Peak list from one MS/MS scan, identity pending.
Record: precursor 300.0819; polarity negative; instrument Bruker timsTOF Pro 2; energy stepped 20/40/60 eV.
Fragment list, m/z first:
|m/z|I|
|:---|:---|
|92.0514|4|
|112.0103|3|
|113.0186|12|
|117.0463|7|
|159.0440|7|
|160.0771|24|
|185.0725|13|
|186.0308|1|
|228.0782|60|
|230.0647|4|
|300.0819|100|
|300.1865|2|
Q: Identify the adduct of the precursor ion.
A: [M-H]-
Q: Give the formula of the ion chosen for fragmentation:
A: C15H14N3O2S-
Q: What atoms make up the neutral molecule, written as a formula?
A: C15H15N3O2S
Q: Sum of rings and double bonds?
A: 10
Q: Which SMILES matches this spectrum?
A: Cc1cnc(NC(=O)c2ccc(NC(=O)C3CC3)cc2)s1
